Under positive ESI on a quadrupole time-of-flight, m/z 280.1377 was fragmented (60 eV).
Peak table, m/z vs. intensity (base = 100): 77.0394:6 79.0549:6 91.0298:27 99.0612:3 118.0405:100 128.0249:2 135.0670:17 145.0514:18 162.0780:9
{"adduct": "[M+H]+", "formula": "C13H15F2N5", "groups": "aniline nitrogen; pyridine; pyrimidine", "name": "N4-(4,4-difluorocyclohexyl)pyrido[2,3-d]pyrimidine-4,7-diamine", "smiles": "Nc1ccc2c(NC3CCC(F)(F)CC3)ncnc2n1"}
